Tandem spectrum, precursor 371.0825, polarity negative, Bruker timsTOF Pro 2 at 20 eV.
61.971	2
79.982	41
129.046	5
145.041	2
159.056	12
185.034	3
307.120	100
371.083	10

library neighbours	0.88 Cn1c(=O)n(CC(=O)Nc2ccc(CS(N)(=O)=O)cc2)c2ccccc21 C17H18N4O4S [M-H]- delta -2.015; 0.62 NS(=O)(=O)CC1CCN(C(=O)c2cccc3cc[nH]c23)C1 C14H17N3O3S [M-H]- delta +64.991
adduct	[M-H]-
formula	C17H16N4O4S
fragments	159.056 C9H7N2O-, 129.046 C8H5N2-, 79.982 H2NO2S-
smiles	NS(=O)(=O)Cc1ccc(NC(=O)Cn2ncc(=O)c3ccccc32)cc1
